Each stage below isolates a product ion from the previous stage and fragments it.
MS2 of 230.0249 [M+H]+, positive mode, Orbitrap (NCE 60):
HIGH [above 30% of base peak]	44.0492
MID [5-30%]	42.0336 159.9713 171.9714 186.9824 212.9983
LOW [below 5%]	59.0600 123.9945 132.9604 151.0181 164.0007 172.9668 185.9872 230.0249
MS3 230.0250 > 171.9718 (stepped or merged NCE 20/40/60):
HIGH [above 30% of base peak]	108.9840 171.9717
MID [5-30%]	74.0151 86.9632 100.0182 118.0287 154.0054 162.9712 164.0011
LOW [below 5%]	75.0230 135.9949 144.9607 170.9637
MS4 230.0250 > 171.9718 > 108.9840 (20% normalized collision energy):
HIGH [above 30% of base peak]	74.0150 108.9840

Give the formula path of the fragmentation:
C9H10Cl2N3+ -(C2H6N2)-> C7H4Cl2N+ -(CH2ClN)-> C6H2Cl+
{"formula": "C9H9Cl2N3", "name": "clonidine", "smiles": "Clc1cccc(Cl)c1NC1=NCCN1"}
